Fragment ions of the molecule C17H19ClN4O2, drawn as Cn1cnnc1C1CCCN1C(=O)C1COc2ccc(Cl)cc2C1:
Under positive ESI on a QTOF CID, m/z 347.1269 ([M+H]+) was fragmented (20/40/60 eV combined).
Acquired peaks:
m/z RA label
347.128 1000 C17H20ClN4O2+
84.056 806 C3H6N3+
70.065 607 C4H8N+
153.114 161 C7H13N4+
167.026 98 C9H8ClO+
103.054 97 C8H7+
139.031 93 C8H8Cl+
136.087 64 C7H10N3+
132.057 59
264.079 37 C14H15ClNO2+
131.049 22 C9H7O+
278.069 21
CCS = 169.2
